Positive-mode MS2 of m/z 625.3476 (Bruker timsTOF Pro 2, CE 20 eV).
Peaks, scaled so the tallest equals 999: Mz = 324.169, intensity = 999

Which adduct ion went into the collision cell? [2M+Na]+
Molecular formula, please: C17H23N3O2
Product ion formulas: 324.169 C17H23N3NaO2+
